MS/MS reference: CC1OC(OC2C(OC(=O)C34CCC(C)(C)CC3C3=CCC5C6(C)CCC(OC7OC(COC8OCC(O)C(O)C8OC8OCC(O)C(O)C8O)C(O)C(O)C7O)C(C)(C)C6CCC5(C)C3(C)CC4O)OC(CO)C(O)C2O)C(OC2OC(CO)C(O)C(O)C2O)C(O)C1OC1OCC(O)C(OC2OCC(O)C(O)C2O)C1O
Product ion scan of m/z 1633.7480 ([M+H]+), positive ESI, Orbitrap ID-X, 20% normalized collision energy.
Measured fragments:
279.1074 ... 855 [C11H19O8+]
295.1019 ... 776 [C11H19O9+]
309.1176 ... 999 [C12H21O9+]
